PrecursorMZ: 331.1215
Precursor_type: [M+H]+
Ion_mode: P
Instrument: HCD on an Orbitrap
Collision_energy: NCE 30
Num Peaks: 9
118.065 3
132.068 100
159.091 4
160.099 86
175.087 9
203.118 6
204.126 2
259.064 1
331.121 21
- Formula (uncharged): C18H19ClN2O2
- Structure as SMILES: c1(COc2ccc(Cl)cc2)nc2ccccc2n1CCOCC
